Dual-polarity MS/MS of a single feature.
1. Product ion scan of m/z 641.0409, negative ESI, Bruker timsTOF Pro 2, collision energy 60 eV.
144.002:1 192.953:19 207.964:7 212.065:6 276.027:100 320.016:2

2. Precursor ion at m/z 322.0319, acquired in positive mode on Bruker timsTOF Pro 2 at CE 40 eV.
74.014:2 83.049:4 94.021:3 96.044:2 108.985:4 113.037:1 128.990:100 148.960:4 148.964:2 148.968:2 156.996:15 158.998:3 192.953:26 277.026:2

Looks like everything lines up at 321.0241 from 641.0409 as [2M-H]-; 321.0246 from 322.0319 as [M+H]+ neutral.
Question: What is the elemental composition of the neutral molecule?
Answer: C12H13ClFNO4S
Question: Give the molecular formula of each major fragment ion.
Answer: from the [M+H]+ precursor, 192.953 C6H3ClFO2S+; 148.960 C5H3ClFS+; 128.990 C6H3ClF+; 83.049 C5H7O+
Question: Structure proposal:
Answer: CC1CN(S(=O)(=O)c2cc(F)cc(Cl)c2)CC1C(=O)O
